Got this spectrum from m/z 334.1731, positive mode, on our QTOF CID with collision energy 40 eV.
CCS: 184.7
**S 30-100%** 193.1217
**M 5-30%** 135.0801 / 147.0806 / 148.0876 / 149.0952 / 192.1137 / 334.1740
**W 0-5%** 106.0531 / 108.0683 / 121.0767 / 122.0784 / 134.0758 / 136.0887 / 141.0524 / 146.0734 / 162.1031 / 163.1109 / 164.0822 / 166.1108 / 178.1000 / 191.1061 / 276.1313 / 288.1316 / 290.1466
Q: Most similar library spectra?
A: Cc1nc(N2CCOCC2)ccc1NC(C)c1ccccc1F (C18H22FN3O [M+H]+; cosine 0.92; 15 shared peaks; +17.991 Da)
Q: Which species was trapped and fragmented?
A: [M+H]+
Q: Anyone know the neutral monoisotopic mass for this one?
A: 333.1653
Q: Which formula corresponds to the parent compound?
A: C18H21F2N3O
Q: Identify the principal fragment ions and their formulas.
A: 193.1217 C10H15N3O+; 192.1137 C10H14N3O+; 162.1031 C9H12N3+
Q: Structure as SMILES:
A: Cc1nc(N2CCOCC2)ccc1NC(C)c1cc(F)cc(F)c1
